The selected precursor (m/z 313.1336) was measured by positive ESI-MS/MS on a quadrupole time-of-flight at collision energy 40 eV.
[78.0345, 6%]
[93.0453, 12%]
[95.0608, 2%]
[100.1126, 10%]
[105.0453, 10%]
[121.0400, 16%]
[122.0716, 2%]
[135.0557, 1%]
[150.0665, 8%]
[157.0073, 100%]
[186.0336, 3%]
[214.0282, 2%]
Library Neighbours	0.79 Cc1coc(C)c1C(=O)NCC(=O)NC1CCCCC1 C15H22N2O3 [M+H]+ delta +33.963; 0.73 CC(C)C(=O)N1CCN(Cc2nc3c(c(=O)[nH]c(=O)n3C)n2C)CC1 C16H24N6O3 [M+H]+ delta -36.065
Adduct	[M+H]+
Neutral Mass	312.1256
Formula	C13H20N4O3S
Fragments	157.0073 C5H5N2O2S+, 121.0400 C6H5N2O+, 93.0453 C5H5N2+
Smiles	CC1CCCN(S(=O)(=O)NCC(=O)Nc2ccccn2)C1
